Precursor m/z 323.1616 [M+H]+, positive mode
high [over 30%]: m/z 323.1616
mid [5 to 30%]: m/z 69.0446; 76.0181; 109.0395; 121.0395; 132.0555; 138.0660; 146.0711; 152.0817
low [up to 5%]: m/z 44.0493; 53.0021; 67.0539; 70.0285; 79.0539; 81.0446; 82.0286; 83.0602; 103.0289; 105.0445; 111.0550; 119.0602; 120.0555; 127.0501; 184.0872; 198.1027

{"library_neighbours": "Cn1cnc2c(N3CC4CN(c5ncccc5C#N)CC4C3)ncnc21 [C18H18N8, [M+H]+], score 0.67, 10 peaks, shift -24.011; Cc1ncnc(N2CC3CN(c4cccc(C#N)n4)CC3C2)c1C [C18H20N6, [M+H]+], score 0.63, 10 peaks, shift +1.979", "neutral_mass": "322.1542", "candidate_formulas": "C17H18N6O (+0.4 ppm), C13H23FN2O6 (+1.0 ppm), C15H27ClO5 (-1.2 ppm), C11H23ClF4N4 (-1.3 ppm), C12H18F4N6 (+4.4 ppm); 20 CHNOPSFCl formulas within 5 ppm", "formula": "C17H18N6O", "fragments": "152.0817 C7H10N3O+, 146.0711 C8H8N3+, 138.0660 C6H8N3O+, 132.0555 C7H6N3+, 121.0395 C6H5N2O+, 109.0395 C5H5N2O+, 76.0181 C5H2N+, 69.0446 C3H5N2+", "smiles": "COc1ccnc(N2CC3CN(c4ccc(C#N)cn4)CC3C2)n1", "instrument": "Orbitrap ID-X, MSn scans merged into one pseudo-MS2", "collision_energy": "stepped or merged NCE 20/40/60"}
